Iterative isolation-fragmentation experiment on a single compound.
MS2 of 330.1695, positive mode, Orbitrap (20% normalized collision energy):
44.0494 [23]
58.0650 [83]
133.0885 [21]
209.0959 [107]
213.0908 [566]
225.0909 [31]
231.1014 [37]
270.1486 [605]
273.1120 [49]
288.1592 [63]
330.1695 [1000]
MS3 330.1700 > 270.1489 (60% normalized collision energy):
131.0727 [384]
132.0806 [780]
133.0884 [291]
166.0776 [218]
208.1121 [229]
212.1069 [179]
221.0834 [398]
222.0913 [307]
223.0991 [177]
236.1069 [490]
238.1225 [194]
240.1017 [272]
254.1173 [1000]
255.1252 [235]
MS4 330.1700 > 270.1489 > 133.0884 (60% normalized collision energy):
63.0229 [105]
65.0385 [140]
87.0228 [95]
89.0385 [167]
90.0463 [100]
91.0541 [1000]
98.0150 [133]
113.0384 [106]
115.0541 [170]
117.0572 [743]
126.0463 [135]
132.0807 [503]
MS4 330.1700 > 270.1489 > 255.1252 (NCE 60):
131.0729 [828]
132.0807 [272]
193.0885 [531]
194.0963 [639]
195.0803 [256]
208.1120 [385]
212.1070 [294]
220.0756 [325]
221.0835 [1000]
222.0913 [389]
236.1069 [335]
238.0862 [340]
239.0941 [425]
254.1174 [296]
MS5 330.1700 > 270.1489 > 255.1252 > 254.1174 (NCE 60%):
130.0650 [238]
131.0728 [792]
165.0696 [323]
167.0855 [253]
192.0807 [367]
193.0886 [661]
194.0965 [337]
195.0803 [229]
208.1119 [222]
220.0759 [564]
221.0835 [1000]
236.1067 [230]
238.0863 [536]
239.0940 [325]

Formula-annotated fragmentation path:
C19H24NO4+ -(C2H4O2)-> C17H20NO2+ -(C8H9O2)-> C9H11N+
C19H24NO4+ -(C2H4O2)-> C17H20NO2+ -(CH3)-> C16H17NO2+ -(H)-> C16H16NO2+
Q: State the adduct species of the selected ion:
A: [M+H]+
Q: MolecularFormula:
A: C19H23NO4
Q: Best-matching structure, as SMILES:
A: COc1ccc2c3c1OC1CC(OC(C)=O)C=CC31CCN(C)C2
Q: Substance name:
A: O-Acetylgalanthamine
